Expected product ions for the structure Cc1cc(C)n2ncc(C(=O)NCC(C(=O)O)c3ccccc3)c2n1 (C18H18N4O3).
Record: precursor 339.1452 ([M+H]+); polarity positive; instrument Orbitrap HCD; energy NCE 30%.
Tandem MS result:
192.0767(100)
174.0663(21) (C9H8N3O+)
271.0800(5)
163.0866(4)
